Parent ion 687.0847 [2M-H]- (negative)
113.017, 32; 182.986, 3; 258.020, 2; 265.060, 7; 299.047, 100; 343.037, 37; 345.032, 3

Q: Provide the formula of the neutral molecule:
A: C14H11F3N2O3S
Q: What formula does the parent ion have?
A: C28H21F6N4O6S2-
Q: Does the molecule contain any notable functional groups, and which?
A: carboxylic acid; amide; benzene ring; thiazole; trifluoromethyl
Q: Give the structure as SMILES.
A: O=C(Cc1ccccc1C(F)(F)F)NCc1nc(C(=O)O)cs1
Q: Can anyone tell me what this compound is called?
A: 2-({2-[2-(trifluoromethyl)phenyl]acetamido}methyl)-1,3-thiazole-4-carboxylic acid
Q: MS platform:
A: Bruker timsTOF Pro 2
Q: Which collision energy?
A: 40 eV
Q: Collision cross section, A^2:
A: 250.6
